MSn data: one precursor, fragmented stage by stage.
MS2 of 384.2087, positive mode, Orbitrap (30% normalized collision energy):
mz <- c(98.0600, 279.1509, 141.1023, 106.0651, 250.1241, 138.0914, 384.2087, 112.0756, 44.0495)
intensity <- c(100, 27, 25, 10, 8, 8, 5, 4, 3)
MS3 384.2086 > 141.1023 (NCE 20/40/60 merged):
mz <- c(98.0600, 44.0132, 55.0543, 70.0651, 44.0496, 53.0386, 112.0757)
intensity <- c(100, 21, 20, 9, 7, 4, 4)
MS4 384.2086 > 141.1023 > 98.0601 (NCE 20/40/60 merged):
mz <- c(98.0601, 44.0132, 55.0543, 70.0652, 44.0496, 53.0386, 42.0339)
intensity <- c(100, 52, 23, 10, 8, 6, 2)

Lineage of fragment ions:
C22H27FN3O2+ -(C15H14FNO)-> C7H13N2O+ -(C2H5N)-> C5H8NO+
adduct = [M+H]+
formula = C22H26FN3O2
class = Organoheterocyclic compounds > Azaspirodecane derivatives
np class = Alkaloids / Tryptophan alkaloids
smiles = c1(N2CNC(=O)C23CCN(CCCOc2ccc(F)cc2)CC3)ccccc1
name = Spiramide
